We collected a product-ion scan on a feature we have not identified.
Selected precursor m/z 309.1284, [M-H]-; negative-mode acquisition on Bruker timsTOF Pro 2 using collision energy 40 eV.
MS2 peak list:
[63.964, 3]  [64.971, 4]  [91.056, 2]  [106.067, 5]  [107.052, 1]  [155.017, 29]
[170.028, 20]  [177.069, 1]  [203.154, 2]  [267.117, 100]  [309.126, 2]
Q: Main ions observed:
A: 267.117 C13H19N2O2S-, 170.028 C7H8NO2S-, 155.017 C7H7O2S-, 106.067 C7H8N-, 64.971 HO2S-
Q: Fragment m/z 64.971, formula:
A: HO2S-
Q: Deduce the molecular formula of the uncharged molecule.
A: C15H22N2O3S
Q: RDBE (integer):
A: 6
Q: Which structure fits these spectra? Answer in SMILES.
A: c1(S(=O)(=O)NCC2CCCN(C(C)=O)C2)ccc(C)cc1
